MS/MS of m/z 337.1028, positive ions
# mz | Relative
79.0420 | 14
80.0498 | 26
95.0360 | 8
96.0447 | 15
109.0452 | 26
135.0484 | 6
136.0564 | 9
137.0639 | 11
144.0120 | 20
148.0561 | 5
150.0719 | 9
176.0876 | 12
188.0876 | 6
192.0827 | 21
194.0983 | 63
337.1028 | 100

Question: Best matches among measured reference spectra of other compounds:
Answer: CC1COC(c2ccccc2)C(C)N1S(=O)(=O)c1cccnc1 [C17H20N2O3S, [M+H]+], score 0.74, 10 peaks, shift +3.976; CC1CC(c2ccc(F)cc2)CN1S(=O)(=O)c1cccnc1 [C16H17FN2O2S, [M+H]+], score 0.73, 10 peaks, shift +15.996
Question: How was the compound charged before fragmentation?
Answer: [M+H]+
Question: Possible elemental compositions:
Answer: C16H17FN2O3S (+3.4 ppm), C13H15F3N2O5 (+6.6 ppm), C10H22FO9P (-9.0 ppm), C11H22ClFO8 (-9.5 ppm); 94 CHNOPSFCl formulas within 10 ppm
Question: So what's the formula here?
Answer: C16H17FN2O3S
Question: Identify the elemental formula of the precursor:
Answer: C16H18FN2O3S+
Question: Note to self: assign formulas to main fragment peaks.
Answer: 194.0983 C11H13FNO+, 192.0827 C11H11FNO+, 176.0876 C11H11FN+, 150.0719 C9H9FN+, 109.0452 C7H6F+, 96.0447 C5H6NO+, 80.0498 C5H6N+, 79.0420 C5H5N+
Question: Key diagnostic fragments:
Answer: 109.0452 = fluorobenzyl
Question: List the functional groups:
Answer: sulfonamide; benzene ring; pyridine; morpholine; aryl fluoride
Question: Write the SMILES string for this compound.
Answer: Fc1ccc(C2CN(S(=O)(=O)c3cccnc3)CC(C)O2)cc1
Question: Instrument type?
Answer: Bruker timsTOF Pro 2
Question: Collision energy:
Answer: 20/40/60 eV combined
Question: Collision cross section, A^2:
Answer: 179.0
